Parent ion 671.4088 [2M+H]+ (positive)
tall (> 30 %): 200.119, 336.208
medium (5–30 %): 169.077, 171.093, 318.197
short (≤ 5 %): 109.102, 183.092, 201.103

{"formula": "C21H25N3O", "smiles": "O=C(CC1CC2CCC1C2)N1CCC(c2ccc3cccnc3n2)C1", "instrument": "Bruker timsTOF Pro 2", "collision_energy": "60 eV", "ccs": "252.8"}
